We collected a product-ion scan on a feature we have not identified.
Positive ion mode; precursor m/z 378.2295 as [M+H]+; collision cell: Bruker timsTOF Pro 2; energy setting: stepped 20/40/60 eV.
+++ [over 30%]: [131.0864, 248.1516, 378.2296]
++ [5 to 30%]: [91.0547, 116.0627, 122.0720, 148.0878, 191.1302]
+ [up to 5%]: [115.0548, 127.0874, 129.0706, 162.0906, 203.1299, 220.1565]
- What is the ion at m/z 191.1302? C10H15N4+
- Mass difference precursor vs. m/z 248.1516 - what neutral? C10H10
- Any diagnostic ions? 91.0547 = benzyl/tropylium
- Proposed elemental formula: C22H27N5O
- Substructure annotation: lactam; tertiary amine; benzene ring; piperazine
- What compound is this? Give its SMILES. O=C1C(N2CCN(c3cnccn3)CC2)CCN1C1CCCc2ccccc21
